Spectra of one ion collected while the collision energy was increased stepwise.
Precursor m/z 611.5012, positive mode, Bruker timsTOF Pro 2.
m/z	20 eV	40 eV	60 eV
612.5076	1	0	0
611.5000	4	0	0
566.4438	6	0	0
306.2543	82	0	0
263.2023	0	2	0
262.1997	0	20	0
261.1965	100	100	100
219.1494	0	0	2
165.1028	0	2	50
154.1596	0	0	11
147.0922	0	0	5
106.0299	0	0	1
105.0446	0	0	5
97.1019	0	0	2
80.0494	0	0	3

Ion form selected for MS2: [2M+H]+. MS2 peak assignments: 306.2543 C18H32N3O+, 261.1965 C16H25N2O+, 165.1028 C9H13N2O+, 154.1596 C10H20N+. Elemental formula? C18H31N3O. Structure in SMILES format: CCCN(CC1CCCCC1)C(=O)c1ccc(CN(C)C)[nH]1.
